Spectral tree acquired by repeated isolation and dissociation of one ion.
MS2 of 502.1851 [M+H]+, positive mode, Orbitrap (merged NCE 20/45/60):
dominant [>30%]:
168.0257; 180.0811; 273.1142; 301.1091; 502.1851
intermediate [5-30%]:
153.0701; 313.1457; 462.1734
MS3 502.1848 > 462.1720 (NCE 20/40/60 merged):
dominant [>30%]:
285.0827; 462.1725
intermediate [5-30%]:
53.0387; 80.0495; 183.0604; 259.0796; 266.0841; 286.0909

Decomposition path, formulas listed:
C28H23F3N5O+ -(F2H2)-> C28H21FN5O+
MolecularFormula: C28H22F3N5O
Proposed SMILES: Cc1ccc(C(=O)Nc2cccc(C(F)(F)F)c2)cc1-c1ccc2c(-c3cnn(C4CC4)c3)n[nH]c2c1
Exam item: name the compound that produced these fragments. FGFR1/DDR2 inhibitor 1
